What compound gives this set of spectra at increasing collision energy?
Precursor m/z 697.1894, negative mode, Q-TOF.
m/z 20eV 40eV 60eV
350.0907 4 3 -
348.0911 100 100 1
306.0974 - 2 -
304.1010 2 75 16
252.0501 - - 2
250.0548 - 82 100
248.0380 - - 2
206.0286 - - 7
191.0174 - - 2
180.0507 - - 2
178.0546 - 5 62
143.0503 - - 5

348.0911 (C17H18NO5S-) is most intense at low collision energy but is overtaken by 250.0548 (C12H12NO3S-) at high collision energy.
Ion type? [2M-H]-
Top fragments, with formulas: 348.0911 C17H18NO5S-, 304.1010 C16H18NO3S-, 250.0548 C12H12NO3S-, 178.0546 C6H12NO3S-
Molecular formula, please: C17H19NO5S
Identity: 3-[(2-cyclobutoxyethyl)sulfamoyl]naphthalene-1-carboxylic acid
Can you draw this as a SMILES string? O=C(O)c1cc(S(=O)(=O)NCCOC2CCC2)cc2ccccc12
